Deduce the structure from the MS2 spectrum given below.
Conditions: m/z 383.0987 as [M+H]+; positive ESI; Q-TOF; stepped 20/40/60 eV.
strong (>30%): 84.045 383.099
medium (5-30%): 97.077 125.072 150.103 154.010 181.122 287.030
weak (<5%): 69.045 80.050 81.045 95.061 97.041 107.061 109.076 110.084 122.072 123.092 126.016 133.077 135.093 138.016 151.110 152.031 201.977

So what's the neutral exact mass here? 382.0911. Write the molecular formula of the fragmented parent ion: C16H17F2N4O3S+. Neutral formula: C16H16F2N4O3S. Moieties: nitrile; sulfonamide; benzene ring; pyrazole; aryl fluoride. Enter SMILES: C(C)n1cc(C2OCCC2NS(=O)(=O)c2c(F)cc(C#N)cc2F)cn1.
